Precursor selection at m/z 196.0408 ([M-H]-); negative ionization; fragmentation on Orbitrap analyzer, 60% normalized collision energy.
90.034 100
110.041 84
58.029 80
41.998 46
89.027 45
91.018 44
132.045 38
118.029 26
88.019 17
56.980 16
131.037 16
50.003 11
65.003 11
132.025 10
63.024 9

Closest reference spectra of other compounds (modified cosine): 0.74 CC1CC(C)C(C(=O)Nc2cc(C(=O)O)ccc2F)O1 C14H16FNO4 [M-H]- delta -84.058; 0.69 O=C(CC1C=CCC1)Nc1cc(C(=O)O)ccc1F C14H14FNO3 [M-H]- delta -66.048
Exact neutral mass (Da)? 197.0488
Which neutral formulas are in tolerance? C4H9ClFN5O (+0.6 ppm), C5H7N7S (-1.5 ppm), C7H10F3NS (-2.7 ppm), C6H13Cl2N3 (-2.9 ppm), C9H8FNO3 (-3.8 ppm); 6 CHNOPSFCl formulas within 5 ppm
What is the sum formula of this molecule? C9H8FNO3
Structure, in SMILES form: CC(=O)Nc1cc(C(=O)O)ccc1F
Which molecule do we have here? 3-acetamido-4-fluorobenzoic acid
